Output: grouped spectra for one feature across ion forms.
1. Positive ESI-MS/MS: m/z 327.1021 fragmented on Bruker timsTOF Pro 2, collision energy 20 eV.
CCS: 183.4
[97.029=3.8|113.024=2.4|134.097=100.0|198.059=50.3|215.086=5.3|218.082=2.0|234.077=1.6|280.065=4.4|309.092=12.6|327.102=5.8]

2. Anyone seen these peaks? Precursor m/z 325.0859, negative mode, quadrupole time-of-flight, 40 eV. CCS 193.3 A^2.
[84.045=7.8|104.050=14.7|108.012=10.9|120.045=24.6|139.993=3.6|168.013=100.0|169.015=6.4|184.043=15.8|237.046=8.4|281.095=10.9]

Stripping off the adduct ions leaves 326.0948 from 327.1021 as [M+H]+, 326.0932 from 325.0859 as [M-H]-.
1. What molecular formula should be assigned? C14H18N2O5S
2. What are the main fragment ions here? from the [M+H]+ precursor, 309.092 C14H17N2O4S+, 280.065 C13H14NO4S+, 215.086 C9H15N2O2S+, 198.059 C9H12NO2S+, 97.029 C5H5O2+
3. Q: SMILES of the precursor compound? CCNS(=O)(=O)c1ccc(CNC(=O)C2(C(=O)O)CC2)cc1
